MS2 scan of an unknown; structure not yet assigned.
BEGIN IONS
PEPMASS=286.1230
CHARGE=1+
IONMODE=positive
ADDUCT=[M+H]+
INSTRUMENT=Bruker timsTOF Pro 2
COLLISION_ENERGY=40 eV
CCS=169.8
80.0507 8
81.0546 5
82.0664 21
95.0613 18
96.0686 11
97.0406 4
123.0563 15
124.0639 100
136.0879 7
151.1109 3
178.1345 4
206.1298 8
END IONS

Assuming [M+H]+, subtracting the adduct gives 286.1230 - 1.0073 = 285.1157 Da for the neutral.
Taking C12H19N3O3S from the 30 candidates at 10 ppm (+3.5 ppm error, RDBE 5).
Explained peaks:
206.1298 C11H16N3O+, loss of CH4O2S
178.1345 C10H16N3+, loss of C2H4O3S
136.0879 C7H10N3+, loss of C5H10O3S
Product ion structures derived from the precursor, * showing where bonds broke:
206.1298 *C(C)C(=O)Nc1cnc(C(C)(C)C)nc1
These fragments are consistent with N-(2-tert-butylpyrimidin-5-yl)-2-methanesulfonylpropanamide, C12H19N3O3S (CC(C(=O)Nc1cnc(C(C)(C)C)nc1)S(C)(=O)=O).
